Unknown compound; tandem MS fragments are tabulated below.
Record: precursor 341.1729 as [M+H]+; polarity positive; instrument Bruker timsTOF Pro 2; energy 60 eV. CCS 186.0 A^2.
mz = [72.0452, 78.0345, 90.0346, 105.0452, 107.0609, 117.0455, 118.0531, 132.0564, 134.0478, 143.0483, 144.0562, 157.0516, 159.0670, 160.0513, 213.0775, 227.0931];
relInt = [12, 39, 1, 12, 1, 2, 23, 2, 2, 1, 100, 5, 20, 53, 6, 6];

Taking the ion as [M+H]+, the neutral mass is 341.1729 - 1.0073 = 340.1656 Da.
49 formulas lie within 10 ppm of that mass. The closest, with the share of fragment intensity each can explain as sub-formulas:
C17H20N6O2 +2.5 ppm, 100%
C12H21ClN10 +5.0 ppm, 94%
C16H24N2O6 +6.4 ppm, 100%
C12H18F2N10 -8.2 ppm, 100%
Equally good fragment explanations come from C17H20N6O2 and C16H24N2O6. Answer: C17H20N6O2, with +2.5 ppm error and RDBE 11.
Subformula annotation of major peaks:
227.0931 C12H11N4O+, loss of C5H10N2O
213.0775 C11H9N4O+, loss of C6H12N2O
160.0513 C8H6N3O+, loss of C9H15N3O
159.0670 C8H7N4+, loss of C9H14N2O2
144.0562 C8H6N3+, loss of C9H15N3O2
118.0531 C7H6N2+, loss of C10H15N4O2
105.0452 C6H5N2+, loss of C11H16N4O2
78.0345 C5H4N+, loss of C12H17N5O2
72.0452 C3H6NO+, loss of C14H15N5O
Substructures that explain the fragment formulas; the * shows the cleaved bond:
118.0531 *c1cnc2ccccn12
72.0452 *C(=O)N(C)C
Correct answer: CN(C)C(=O)N1CCC(c2nc(-c3cnc4ccccn34)no2)CC1 with formula C17H20N6O2
